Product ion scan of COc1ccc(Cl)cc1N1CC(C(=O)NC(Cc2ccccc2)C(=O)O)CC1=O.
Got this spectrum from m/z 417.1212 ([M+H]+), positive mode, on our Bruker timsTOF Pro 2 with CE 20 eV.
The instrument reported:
120.081 → 8 <C8H10N+>, 166.088 → 3 <C9H12NO2+>, 170.037 → 100 <C8H9ClNO+>, 202.086 → 5 <C12H12NO2+>, 224.047 → 3 <C11H11ClNO2+>, 230.082 → 4 <C13H12NO3+>, 248.091 → 18 <C13H14NO4+>, 248.096 → 4, 270.051 → 2, 371.116 → 18 <C20H20ClN2O3+>, 417.122 → 94 <C21H22ClN2O5+>
